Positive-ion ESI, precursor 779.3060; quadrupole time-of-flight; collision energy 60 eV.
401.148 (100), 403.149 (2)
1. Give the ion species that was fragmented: [2M+Na]+
2. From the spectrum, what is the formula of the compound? C22H22N2O4
3. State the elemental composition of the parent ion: C44H44N4NaO8+
4. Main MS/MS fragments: 401.148 C22H22N2NaO4+
